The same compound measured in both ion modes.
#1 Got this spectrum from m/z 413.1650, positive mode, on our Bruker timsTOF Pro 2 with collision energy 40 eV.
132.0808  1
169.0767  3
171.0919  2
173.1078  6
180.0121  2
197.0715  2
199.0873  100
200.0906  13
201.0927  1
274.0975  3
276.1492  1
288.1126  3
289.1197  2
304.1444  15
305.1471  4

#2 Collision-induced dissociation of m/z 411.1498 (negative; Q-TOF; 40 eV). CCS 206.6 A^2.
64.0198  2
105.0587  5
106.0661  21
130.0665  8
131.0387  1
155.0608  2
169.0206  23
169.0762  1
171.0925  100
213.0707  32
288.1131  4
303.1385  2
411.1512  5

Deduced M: 412.1577 from 413.1650 as [M+H]+, 412.1571 from 411.1498 as [M-H]-.
FORMULA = C21H24N4O3S
FRAGMENTS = from the [M+H]+ precursor, 304.1444 C19H18N3O+; 199.0873 C12H11N2O+; 173.1078 C11H13N2+
SMILES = c1cc(C)cc(-n2ncc(C(=O)Nc3cc(S(=O)(=O)N(C)C)ccc3C)c2C)c1
